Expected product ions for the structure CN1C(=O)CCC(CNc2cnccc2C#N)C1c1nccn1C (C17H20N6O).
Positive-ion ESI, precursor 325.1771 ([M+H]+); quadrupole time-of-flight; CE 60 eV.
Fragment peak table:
strong (>30%): 95.060 [C5H7N2+] 112.076 [C6H10NO+] 121.076 [C7H9N2+] 132.056 [C7H6N3+] 133.076 [C8H9N2+] 135.092 [C8H11N2+]
medium (5-30%): 78.034 [C5H4N+] 83.061 [C4H7N2+] 94.065 [C6H8N+] 105.045 [C6H5N2+] 107.060 [C6H7N2+] 118.053 [C7H6N2+] 119.060 [C7H7N2+] 120.068 [C7H8N2+] 147.091 [C9H11N2+] 163.087 [C9H11N2O+]
